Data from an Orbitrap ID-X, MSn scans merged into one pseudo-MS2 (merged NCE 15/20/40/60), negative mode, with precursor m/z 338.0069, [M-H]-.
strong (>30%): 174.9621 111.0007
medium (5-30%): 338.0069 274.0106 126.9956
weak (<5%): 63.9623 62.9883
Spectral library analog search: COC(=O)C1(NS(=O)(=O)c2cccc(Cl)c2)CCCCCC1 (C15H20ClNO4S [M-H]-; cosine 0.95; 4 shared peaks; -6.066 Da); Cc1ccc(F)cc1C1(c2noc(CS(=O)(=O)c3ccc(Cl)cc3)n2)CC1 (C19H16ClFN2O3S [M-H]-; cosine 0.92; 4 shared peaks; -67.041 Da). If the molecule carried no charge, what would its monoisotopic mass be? 339.0144. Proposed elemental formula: C12H12ClF2NO4S. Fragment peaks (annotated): 274.0106 C11H10ClFNO2S-; 174.9621 C6H4ClO2S-; 111.0007 C6H4Cl-. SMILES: O=C(O)C1CCN(S(=O)(=O)c2cccc(Cl)c2)CC1(F)F.
